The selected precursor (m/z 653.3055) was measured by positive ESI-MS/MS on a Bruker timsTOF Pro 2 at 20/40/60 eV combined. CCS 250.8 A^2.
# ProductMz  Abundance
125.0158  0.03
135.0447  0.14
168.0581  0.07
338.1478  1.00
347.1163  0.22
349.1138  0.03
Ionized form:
[2M+Na]+
Determine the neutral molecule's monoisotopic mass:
315.1583
Which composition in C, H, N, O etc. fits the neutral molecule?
C17H21N3O3
Determine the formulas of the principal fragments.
338.1478 C17H21N3NaO3+; 135.0447 C8H7O2+
What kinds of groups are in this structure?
amide, benzene ring, pyrazole
Structure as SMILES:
Cc1c(C(=O)NC(C)c2ccc3c(c2)OCCCO3)cnn1C
